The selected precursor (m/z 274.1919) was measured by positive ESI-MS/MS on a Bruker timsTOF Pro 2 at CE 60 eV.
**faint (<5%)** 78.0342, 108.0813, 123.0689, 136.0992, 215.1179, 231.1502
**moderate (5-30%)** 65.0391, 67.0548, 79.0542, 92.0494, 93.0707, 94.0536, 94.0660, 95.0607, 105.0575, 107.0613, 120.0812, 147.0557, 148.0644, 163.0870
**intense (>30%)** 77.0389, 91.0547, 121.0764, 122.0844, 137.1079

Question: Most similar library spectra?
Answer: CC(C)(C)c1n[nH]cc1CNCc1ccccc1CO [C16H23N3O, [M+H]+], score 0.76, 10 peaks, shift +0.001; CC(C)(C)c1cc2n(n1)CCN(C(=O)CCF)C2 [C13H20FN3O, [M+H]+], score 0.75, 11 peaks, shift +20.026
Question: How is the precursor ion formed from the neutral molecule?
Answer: [M+H]+
Question: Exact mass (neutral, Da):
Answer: 273.1841
Question: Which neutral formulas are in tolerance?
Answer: C16H23N3O (+1.9 ppm), C13H24FN3O2 (-2.3 ppm), C15H28ClNO (-4.8 ppm), C11H23F4N3 (+6.6 ppm), C9H20FN9 (+7.5 ppm); 6 CHNOPSFCl formulas within 10 ppm
Question: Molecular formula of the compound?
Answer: C16H23N3O
Question: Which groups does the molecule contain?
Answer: amide, primary amine, pyridine
Question: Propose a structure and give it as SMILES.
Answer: C1C(C(=O)Nc2ccc(C(C)C)nc2)CC2CC(N)C12
